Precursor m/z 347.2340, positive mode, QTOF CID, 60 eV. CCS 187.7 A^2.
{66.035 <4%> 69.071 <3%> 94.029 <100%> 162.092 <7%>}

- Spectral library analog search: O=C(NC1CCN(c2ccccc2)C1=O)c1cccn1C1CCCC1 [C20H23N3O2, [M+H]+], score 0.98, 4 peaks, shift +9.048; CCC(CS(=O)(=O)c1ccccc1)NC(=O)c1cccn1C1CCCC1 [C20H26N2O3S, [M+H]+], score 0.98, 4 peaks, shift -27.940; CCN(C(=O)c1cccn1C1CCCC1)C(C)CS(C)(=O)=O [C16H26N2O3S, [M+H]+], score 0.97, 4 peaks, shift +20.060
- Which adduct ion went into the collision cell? [M+H]+
- Possible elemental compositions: C13H30N8OS (+1.1 ppm), C20H30N2O3 (+3.1 ppm), C15H31ClN6O (+5.6 ppm); 19 CHNOPSFCl formulas within 10 ppm
- Predicted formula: C20H30N2O3
- What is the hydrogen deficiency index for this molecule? 7
- Annotation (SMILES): CCOC1CC(NC(=O)c2cccn2C2CCCC2)C12CCOCC2
- Compound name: 1-cyclopentyl-N-[(1R,3R)-3-ethoxy-7-oxaspiro[3.5]nonan-1-yl]-1H-pyrrole-2-carboxamide
